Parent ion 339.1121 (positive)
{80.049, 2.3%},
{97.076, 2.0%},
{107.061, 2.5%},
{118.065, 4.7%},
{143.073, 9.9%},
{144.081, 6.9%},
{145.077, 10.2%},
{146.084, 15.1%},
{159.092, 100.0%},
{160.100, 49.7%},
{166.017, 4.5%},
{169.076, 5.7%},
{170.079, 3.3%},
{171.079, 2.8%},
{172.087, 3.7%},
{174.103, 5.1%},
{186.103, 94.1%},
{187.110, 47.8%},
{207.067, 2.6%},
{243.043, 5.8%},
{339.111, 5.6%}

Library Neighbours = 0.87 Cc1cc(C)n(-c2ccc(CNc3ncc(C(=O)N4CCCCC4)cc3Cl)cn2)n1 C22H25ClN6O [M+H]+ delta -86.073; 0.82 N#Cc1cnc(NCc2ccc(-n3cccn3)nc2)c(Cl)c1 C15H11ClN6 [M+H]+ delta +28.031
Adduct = [M+H]+
Neutral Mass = 338.1047
Formula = C17H15ClN6
Fragments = 243.043 C12H8ClN4+, 187.110 C11H13N3+, 186.103 C11H12N3+, 174.103 C10H12N3+, 172.087 C10H10N3+, 169.076 C11H9N2+, 166.017 C7H5ClN3+
Groups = nitrile, pyridine, pyrazole, aryl chloride
Smiles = Cc1cc(C)n(-c2ccc(CNc3ncc(C#N)cc3Cl)cn2)n1
Instrument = Bruker timsTOF Pro 2
Collision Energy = 40 eV
Ccs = 187.5
